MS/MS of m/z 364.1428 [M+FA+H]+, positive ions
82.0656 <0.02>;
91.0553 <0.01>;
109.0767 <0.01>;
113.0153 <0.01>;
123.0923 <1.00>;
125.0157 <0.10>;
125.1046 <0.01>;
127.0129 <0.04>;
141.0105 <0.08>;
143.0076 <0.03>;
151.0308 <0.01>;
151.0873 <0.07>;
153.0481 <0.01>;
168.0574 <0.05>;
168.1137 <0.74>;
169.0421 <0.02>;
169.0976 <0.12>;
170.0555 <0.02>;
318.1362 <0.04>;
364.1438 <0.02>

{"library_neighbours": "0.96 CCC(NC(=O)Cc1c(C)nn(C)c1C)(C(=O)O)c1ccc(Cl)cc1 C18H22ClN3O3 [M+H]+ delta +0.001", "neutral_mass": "317.1295", "candidate_formulas": "C17H20ClN3O (+1.7 ppm), C7H18ClF2N9O (+3.0 ppm), C15H24FNOS2 (+5.4 ppm), C12H20FN5O2S (-6.7 ppm); 42 CHNOPSFCl formulas within 10 ppm", "formula": "C17H20ClN3O", "diagnostic_ions": "125.0157 = chlorobenzyl", "smiles": "Clc1ccc(Cc2noc(C3CCN(C4CC4)CC3)n2)cc1", "instrument": "Bruker timsTOF Pro 2", "collision_energy": "40 eV", "ccs": "189.0"}
